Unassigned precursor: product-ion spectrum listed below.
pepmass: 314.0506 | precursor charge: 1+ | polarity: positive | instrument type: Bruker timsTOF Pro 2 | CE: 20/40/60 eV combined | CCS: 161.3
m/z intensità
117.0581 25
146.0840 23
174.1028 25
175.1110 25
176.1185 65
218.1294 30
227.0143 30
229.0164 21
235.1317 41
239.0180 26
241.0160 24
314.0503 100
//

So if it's [M+H]+, the molecule itself is 314.0506 - 1.0073 = 313.0433 Da.
Allowing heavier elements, C12H16BrN3O2 fits at +2.3 ppm (RDBE 6).
Formulas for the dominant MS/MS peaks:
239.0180 C10H12BrN2+, loss of C2H5NO2
235.1317 C12H17N3O2+, loss of a bromine radical (Br)
218.1294 C12H16N3O+, loss of BrHO
176.1185 C10H14N3+, loss of C2H3BrO2
174.1028 C10H12N3+, loss of C2H5BrO2
146.0840 C9H10N2+, loss of C3H7BrNO2
117.0581 C8H7N+, loss of C4H10BrN2O2
Annotation: CN(C)c1ncc(Br)c2c1CN(C(=O)CO)CC2, C12H16BrN3O2
